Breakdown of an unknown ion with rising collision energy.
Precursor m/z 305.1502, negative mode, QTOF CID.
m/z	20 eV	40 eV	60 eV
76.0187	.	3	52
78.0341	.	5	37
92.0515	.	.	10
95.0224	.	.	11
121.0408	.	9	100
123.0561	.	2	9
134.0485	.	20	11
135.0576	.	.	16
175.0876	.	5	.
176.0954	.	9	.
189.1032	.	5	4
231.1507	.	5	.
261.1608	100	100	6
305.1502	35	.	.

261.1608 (C15H21N2O2-) dominates at low energy and 121.0408 (C6H5N2O-) at high energy.
Question: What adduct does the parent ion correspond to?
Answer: [M-H]-
Question: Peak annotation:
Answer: 261.1608 C15H21N2O2-, 135.0576 C7H7N2O-, 134.0485 C7H6N2O-, 121.0408 C6H5N2O-, 92.0515 C6H6N-, 78.0341 C5H4N-, 76.0187 C5H2N-
Question: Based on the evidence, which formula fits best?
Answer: C16H22N2O4
Question: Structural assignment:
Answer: CC(C)(CNC(=O)c1ccc(C(=O)O)cn1)C1CCCCO1
